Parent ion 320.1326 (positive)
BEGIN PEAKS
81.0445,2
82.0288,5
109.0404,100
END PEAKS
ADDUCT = [M+H]+
NEUTRAL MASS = 319.1245
CANDIDATE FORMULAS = C10H21N7OS2 (+1.3 ppm), C15H15F2N5O (+2.7 ppm), C15H23F2NS2 (+4.2 ppm), C13H21NO8 (-4.4 ppm); 39 CHNOPSFCl formulas within 10 ppm
FORMULA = C15H15F2N5O
SMILES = CN(Cc1nc2ccccc2n1C(F)F)C(=O)c1cnn(C)c1
INSTRUMENT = Bruker timsTOF Pro 2
COLLISION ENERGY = 60 eV
CCS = 169.5
